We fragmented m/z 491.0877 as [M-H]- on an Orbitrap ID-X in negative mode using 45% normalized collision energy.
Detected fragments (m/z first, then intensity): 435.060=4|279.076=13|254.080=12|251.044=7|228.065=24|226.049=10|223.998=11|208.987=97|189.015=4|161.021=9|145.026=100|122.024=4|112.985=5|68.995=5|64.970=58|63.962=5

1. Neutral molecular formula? C23H19F3N2O5S
2. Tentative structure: O=C(Nc1ccc2c(c1)OCCO2)c1ccc(CNS(=O)(=O)c2cccc(C(F)(F)F)c2)cc1
